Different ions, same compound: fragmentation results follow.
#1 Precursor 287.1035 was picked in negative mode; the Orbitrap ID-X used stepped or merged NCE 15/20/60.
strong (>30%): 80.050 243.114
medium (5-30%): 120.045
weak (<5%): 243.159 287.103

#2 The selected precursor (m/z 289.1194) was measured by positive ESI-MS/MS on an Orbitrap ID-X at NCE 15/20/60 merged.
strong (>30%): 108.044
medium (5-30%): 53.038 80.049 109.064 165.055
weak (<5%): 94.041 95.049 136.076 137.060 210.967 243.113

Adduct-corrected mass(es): 288.1108 from 287.1035 as [M-H]-, 288.1121 from 289.1194 as [M+H]+.
FORMULA: C15H16N2O4
FRAGMENTS: from the [M+H]+ precursor, 165.055 C9H9O3+, 137.060 C8H9O2+, 109.064 C7H9O+, 108.044 C6H6NO+, 80.049 C5H6N+
SMILES: COc1ccc(C(NC(=O)c2c[nH]cc2C)C(=O)O)cc1
